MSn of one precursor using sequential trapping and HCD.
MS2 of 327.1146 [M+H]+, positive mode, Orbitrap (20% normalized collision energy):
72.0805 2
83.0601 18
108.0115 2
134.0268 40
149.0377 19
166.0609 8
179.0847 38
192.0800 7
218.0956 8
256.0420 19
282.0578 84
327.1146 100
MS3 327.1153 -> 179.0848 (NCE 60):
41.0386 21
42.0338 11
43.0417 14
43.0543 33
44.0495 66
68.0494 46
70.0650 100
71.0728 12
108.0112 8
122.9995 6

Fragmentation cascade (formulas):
C10H23N4O4S2+ -(C4H8N2O2S)-> C6H15N2O2S+
- Anyone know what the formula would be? C10H22N4O4S2
- Output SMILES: CN(C)S(=O)(=O)N1CCN(S(=O)(=O)N2CCCC2)CC1
